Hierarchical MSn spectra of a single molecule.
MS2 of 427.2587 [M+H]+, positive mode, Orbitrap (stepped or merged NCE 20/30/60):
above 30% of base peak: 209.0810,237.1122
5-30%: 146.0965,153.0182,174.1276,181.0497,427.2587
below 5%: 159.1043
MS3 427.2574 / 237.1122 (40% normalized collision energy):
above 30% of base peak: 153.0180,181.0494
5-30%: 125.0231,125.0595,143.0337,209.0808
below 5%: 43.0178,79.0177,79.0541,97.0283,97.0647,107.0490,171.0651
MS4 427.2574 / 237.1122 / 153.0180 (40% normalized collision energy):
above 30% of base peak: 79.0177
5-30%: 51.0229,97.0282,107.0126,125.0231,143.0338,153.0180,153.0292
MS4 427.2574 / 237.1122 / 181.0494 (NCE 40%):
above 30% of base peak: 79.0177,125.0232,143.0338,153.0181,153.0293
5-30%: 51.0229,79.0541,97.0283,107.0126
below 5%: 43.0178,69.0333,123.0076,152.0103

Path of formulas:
C25H35N2O4+, minus C12H18N2 gives C13H17O4+, minus C4H8 gives C9H9O4+
- Give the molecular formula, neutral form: C25H34N2O4
- Structure, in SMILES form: c1(OCC)cc(C(=O)NCCc2ccc3c(c2)CCCN3C)cc(OCC)c1OCC
